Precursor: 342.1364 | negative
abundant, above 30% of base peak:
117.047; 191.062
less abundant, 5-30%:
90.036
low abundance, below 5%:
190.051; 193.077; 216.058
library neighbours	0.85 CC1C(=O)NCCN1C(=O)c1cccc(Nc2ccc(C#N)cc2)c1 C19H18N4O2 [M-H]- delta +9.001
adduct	[M-H]-
candidate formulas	C17H26FNOS2 (-0.9 ppm), C20H17N5O (+1.1 ppm), C13H23F2NO7 (-1.7 ppm); 51 CHNOPSFCl formulas within 10 ppm
formula	C20H17N5O
rdbe	15
smiles	N#Cc1ccc(Nc2cccc(C(=O)Nc3cc4n(n3)CCC4)c2)cc1
name	3-[(4-cyanophenyl)amino]-N-{4H,5H,6H-pyrrolo[1,2-b]pyrazol-2-yl}benzamide
instrument	Bruker timsTOF Pro 2
collision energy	60 eV
ccs	195.2
